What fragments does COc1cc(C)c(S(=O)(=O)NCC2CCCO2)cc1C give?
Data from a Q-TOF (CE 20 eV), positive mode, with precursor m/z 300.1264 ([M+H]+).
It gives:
MZ & I & label \\
84.0808 & 33 & C5H10N+ \\
100.0764 & 2 & C5H10NO+ \\
135.0809 & 74 & C9H11O+ \\
151.0759 & 21 &  \\
164.0379 & 4 & C5H10NO3S+ \\
199.0430 & 100 & C9H11O3S+ \\
201.0402 & 7 &  \\
300.1272 & 7 & C14H22NO4S+ \\
